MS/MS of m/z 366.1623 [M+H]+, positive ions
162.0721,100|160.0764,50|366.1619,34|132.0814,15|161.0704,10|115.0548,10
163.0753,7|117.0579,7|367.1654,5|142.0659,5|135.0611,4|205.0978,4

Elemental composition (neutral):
C21H20FN3O2
Product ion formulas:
205.0978 C11H13N2O2+, 162.0721 C10H9FN+, 161.0704 C9H9N2O+
Give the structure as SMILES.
CN1C(=O)CC(C(=O)NCCc2c[nH]c3ccc(F)cc23)c2ccccc21
MS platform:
Bruker timsTOF Pro 2
Which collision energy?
stepped 20/40/60 eV
Collision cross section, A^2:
178.5
